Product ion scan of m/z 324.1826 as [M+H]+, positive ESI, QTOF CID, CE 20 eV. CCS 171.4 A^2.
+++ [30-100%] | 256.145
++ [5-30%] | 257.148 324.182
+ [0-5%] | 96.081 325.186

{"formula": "C18H21N5O", "fragments": "256.145 C15H18N3O+, 96.081 C6H10N+", "groups": "tertiary amine; benzene ring; piperidine; imidazole", "smiles": "c1ccc(-c2noc(CCN3CCCC(n4ccnc4)C3)n2)cc1"}
